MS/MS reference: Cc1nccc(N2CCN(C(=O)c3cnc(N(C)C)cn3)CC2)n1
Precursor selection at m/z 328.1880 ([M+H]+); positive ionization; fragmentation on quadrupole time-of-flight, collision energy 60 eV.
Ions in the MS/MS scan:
"150.067","6"; "122.072","7"; "95.061","100"; "80.037","46"
